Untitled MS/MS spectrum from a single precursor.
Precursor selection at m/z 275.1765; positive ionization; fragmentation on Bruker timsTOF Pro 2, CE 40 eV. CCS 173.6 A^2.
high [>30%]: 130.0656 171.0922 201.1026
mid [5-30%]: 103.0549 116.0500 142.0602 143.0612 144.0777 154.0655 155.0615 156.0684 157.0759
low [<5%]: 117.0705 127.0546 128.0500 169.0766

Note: [M+H]+ assumed; M = 275.1765 - 1.0073 = 274.1692 Da.
Tolerance 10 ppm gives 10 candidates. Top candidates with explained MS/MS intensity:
C16H22N2O2 +4.0 ppm, 87%
C11H22F4N2O +8.7 ppm, 20%
C9H19FN8O +9.6 ppm, 64%
The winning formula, C16H22N2O2, shows a +4.0 ppm deviation and RDBE 7.
Sub-formulas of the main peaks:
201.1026 C12H13N2O+, loss of C4H10O
171.0922 C11H11N2+, loss of C5H12O2
156.0684 C10H8N2+, loss of C6H15O2
155.0615 C10H7N2+, loss of C6H16O2
154.0655 C11H8N+, loss of C5H15NO2
143.0612 C9H7N2+, loss of C7H16O2
130.0656 C9H8N+, loss of C7H15NO2
116.0500 C8H6N+, loss of C8H17NO2
103.0549 C8H7+, loss of C8H16N2O2
Substructures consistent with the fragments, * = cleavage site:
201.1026 *CN1CCOC(c2cccc(C#N)c2)C1
130.0656 *CC(*)c1cccc(C#N)c1
116.0500 *C(*)c1cccc(C#N)c1
The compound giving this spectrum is 3-[4-(3-hydroxy-3-methylbutyl)morpholin-2-yl]benzonitrile, C16H22N2O2, SMILES CC(C)(O)CCN1CCOC(c2cccc(C#N)c2)C1.
